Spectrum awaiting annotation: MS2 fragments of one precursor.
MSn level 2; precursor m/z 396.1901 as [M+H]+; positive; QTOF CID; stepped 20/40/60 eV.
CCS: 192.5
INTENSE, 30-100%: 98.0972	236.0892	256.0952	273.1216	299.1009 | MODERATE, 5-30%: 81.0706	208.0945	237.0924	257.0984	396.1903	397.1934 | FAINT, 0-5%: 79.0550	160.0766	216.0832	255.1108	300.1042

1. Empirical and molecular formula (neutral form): C20H24F3N3O2
2. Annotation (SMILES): CC12CC(CN1C(=O)NC(CN1CCCC1=O)c1cccc(C(F)(F)F)c1)C2
